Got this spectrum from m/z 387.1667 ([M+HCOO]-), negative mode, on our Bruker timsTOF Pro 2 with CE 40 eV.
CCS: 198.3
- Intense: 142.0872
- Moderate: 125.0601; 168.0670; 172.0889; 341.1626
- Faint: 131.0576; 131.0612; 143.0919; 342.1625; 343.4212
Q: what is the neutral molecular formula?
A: C18H22N4O3
Q: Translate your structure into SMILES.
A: Cc1nn(-c2ccccc2)cc1NC(=O)NC1CCC(C(=O)O)CC1
